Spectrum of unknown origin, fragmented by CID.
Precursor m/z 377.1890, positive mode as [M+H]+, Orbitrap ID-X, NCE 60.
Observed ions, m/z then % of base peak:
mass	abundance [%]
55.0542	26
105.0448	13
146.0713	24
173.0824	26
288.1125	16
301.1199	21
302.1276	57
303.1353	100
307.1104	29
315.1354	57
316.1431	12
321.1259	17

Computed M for [M+H]+: 377.1890 - 1.0073 = 376.1817
Candidates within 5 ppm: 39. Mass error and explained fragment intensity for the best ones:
C18H30F2N2S2 -0.3 ppm, 87%
C21H21FN6 +1.5 ppm, 100%
C17H26F2N2O5 +2.0 ppm, 87%
C15H28F4N2O2S +2.6 ppm, 87%
C13H25FN8O2S +3.2 ppm, 90%
With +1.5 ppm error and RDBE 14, C21H21FN6 fits the fragments better than the alternatives.
How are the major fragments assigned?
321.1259 C17H14FN6+, loss of C4H8
315.1354 C18H15N6+, loss of C3H7F
307.1104 C16H12FN6+, loss of C5H10
303.1353 C17H15N6+, loss of C4H7F
302.1276 C17H14N6+, loss of C4H8F
301.1199 C17H13N6+, loss of C4H9F
173.0824 C9H9N4+, loss of C12H13FN2
146.0713 C8H8N3+, loss of C13H14FN3
55.0542 C4H7+, loss of C17H15FN6
Best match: Cc1c(F)c(Nc2ccc(-c3cn(C)cn3)cn2)cc2c1ncn2CC1CC1 [C21H21FN6]
